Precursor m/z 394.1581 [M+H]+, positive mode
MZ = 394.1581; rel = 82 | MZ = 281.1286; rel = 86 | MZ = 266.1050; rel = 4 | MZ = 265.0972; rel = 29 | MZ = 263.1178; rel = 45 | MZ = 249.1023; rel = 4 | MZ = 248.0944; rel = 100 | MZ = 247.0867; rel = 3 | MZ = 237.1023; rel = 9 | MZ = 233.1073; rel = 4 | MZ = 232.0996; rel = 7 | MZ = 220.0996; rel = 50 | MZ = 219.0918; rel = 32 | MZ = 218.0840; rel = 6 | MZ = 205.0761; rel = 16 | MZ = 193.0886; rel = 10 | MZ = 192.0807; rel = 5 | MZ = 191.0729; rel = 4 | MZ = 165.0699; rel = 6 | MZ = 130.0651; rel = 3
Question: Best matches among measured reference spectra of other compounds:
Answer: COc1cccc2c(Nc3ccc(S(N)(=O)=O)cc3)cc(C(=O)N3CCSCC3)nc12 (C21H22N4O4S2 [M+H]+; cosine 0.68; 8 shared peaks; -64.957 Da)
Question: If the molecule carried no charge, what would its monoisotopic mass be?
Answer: 393.1511
Question: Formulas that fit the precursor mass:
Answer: C21H25ClFNO3 (+0.3 ppm), C22H23N3O2S (-0.7 ppm), C19H24FN3O3S (-3.6 ppm); 57 CHNOPSFCl formulas within 5 ppm
Question: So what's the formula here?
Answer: C22H23N3O2S
Question: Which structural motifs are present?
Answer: amide; methoxy; aniline nitrogen; thioether; benzene ring; pyridine
Question: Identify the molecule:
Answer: N-(3-METHOXYPHENYL)-6-METHYL-2-(THIOMORPHOLINE-4-CARBONYL)QUINOLIN-4-AMINE
Question: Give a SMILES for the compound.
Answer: C1CSCCN1C(=O)c1cc(Nc2cccc(OC)c2)c2cc(C)ccc2n1
Question: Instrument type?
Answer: Orbitrap ID-X, MSn scans merged into one pseudo-MS2
Question: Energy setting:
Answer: merged NCE 20/40/45/60
